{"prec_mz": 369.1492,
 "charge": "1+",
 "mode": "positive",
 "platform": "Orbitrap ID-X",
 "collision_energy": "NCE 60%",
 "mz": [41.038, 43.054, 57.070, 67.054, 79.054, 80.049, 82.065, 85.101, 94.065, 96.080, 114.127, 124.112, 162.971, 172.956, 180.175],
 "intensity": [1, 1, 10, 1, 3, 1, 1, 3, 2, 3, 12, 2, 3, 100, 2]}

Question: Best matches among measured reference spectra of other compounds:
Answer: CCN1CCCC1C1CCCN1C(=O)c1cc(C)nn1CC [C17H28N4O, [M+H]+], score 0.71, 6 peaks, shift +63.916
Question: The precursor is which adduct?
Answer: [M+H]+
Question: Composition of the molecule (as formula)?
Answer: C19H26Cl2N2O
Question: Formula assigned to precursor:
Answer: C19H27Cl2N2O+
Question: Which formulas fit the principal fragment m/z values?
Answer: 172.956 C7H3Cl2O+, 114.127 C7H16N+, 57.070 C4H9+
Question: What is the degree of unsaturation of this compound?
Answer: 7
Question: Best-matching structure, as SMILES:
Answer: CC(C)(C)CCN1CC2C(CNC(=O)c3cc(Cl)cc(Cl)c3)C2C1
